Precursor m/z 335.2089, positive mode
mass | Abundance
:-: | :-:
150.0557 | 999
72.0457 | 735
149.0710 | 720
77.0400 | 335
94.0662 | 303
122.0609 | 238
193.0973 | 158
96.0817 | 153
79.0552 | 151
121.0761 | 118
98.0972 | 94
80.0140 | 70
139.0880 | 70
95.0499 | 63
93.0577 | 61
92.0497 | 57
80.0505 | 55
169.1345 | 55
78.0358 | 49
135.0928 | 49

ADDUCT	[M+H]+
FORMULA	C17H26N4O3
NAME	N,N,3,3-tetramethyl-4-(4,5,6,7-tetrahydro-1,2-benzoxazole-3-carbonyl)piperazine-1-carboxamide
SMILES	CN(C)C(=O)N1CCN(C(=O)c2noc3c2CCCC3)C(C)(C)C1
INSTRUMENT	Bruker timsTOF Pro 2
COLLISION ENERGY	60 eV
CCS	178.2
